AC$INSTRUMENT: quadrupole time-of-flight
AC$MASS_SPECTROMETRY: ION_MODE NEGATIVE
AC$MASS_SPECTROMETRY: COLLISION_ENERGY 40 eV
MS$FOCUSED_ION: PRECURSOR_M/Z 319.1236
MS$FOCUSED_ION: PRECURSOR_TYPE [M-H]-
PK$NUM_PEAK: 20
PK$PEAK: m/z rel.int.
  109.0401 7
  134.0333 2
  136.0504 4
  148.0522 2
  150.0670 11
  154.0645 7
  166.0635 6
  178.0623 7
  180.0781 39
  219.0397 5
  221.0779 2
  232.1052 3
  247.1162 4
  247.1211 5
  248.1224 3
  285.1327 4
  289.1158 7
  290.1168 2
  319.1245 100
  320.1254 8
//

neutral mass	320.1307
precursor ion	C15H19N4O2S-
fragments	180.0781 C8H10N3O2-; 178.0623 C8H8N3O2-; 150.0670 C7H8N3O-
formula	C15H20N4O2S
rdbe	8
groups	phenol; methoxy; aniline nitrogen; piperidine; thiazole; pyrimidine
smiles	COCc1nc(O)cc(N2CCC(c3ncc(C)s3)CC2)n1
